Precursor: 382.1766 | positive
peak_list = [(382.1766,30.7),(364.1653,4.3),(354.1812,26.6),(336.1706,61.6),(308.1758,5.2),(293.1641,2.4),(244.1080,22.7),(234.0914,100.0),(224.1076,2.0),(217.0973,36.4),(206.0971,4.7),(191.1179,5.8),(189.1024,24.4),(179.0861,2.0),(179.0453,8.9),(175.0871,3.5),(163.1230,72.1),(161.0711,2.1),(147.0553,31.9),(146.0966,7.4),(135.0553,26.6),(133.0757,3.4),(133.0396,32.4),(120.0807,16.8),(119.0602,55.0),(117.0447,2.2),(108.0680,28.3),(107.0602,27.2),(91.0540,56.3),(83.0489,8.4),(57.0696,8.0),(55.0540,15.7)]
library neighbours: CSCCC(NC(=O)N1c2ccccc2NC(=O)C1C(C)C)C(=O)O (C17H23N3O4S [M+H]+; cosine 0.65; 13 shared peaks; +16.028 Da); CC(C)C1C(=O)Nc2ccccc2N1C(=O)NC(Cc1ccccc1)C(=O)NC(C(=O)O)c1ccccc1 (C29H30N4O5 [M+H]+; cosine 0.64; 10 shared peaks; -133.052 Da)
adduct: [M+H]+
formula: C21H23N3O4
fragments: 336.1706 C20H22N3O2+, 163.1230 C10H15N2+, 91.0540 C7H7+
diagnostic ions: 91.0540 = benzyl/tropylium
smiles: CC(C)C1C(=O)Nc2ccccc2N1C(=O)NC(Cc1ccccc1)C(=O)O
instrument: Orbitrap ID-X
collision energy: stepped or merged NCE 15/20/60
